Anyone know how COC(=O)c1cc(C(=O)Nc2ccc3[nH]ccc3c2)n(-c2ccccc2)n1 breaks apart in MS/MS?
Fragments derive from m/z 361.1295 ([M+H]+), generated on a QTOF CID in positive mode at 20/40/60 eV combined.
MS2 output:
MZ;rel. int.
329.105;100
347.117;13
117.058;8
195.067;7
143.051;5
